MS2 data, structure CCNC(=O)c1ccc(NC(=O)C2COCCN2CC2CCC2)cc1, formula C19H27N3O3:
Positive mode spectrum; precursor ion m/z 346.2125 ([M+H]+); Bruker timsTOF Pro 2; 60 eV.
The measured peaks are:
                  m/e    relative abundance                   ion
-----------------------------------------------------------------
               86.060                   100               C4H8NO+
               92.050                     4                C6H6N+
               94.066                     2                C6H8N+
              120.045                    17               C7H6NO+
              154.123                    36              C9H16NO+
CCS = 194.3
